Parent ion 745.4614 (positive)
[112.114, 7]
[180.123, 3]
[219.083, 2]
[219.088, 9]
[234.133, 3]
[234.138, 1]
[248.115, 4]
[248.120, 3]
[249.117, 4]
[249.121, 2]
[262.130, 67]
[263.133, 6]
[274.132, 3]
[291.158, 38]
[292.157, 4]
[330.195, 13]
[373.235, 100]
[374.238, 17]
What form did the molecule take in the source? [2M+H]+. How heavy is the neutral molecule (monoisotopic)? 372.2274. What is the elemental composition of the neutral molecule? C19H28N6O2. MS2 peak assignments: 373.235 C19H29N6O2+; 262.130 C12H16N5O2+; 248.115 C11H14N5O2+; 219.088 C10H11N4O2+; 112.114 C7H14N+. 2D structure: O=C(Nc1cnc(N2CCNCC2)nc1)C1CC(=O)N(C2CCCCC2)C1. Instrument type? Bruker timsTOF Pro 2. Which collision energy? 60 eV. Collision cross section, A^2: 277.9.
